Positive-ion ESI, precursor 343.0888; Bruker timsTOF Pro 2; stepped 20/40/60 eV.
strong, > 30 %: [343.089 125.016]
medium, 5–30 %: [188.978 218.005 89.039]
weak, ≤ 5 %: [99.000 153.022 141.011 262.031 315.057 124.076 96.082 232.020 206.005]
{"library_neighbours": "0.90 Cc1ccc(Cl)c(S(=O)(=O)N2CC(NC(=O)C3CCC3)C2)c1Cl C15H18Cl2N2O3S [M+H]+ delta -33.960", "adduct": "[M+H]+", "formula": "C15H19ClN2O3S", "fragments": "218.005 C8H9ClNO2S+; 188.978 C7H6ClO2S+; 125.016 C7H6Cl+", "smiles": "Cc1cccc(Cl)c1S(=O)(=O)N1CC(NC(=O)C2CCC2)C1"}
